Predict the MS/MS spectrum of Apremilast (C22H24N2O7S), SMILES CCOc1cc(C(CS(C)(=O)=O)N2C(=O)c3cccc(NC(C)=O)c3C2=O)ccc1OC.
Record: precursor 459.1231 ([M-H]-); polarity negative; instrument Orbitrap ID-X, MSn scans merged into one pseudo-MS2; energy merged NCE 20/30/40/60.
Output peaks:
459.1221 24 C22H23N2O7S-
203.0456 95 C10H7N2O3-
202.0504 13 C11H8NO3-
161.0352 100 C8H5N2O2-
160.0400 41 C9H6NO2-
78.9855 63 CH3O2S-
63.9621 31 O2S-
41.9983 36 CNO-
